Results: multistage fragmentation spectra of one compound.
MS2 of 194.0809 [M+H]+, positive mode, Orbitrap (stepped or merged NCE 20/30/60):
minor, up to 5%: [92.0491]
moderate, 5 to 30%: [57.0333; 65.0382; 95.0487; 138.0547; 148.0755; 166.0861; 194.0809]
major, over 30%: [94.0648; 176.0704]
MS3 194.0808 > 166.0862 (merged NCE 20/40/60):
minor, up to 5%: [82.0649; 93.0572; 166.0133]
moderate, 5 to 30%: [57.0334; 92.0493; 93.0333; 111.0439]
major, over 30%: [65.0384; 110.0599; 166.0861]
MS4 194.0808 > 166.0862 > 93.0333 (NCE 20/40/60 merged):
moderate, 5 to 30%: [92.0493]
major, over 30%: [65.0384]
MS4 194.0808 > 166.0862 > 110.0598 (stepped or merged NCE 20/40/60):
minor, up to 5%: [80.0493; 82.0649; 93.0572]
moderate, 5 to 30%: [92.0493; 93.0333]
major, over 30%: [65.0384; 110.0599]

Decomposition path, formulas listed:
C10H12NO3+ -(CO)-> C9H12NO2+ -(C3H7NO)-> C6H5O+
C10H12NO3+ -(CO)-> C9H12NO2+ -(C3H4O)-> C6H8NO+
formula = C10H11NO3
smiles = CCC(=O)Nc1cccc(C(=O)O)c1
